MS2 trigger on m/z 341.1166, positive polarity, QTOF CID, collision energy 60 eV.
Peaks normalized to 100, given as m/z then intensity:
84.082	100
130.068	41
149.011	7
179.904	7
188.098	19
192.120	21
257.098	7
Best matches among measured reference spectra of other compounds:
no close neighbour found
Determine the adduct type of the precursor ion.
[M+H]+
What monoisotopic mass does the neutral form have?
340.1093
Candidate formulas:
C15H20N2O5S (+0.1 ppm), C13H22F2N2O2S2 (+0.7 ppm), C15H21ClN4OS (-9.2 ppm); 87 CHNOPSFCl formulas within 10 ppm
Neutral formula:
C15H20N2O5S
Fragment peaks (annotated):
257.098 C11H17N2O3S+
Assigned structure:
Cc1ccc(NC(=O)C(C)(C)C(=O)O)cc1N1CCCS1(=O)=O
